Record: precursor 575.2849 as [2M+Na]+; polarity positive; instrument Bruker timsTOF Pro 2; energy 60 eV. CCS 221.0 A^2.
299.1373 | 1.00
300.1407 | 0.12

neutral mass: 276.1474
formula: C15H20N2O3
fragments: 299.1373 C15H20N2NaO3+
rdbe: 7
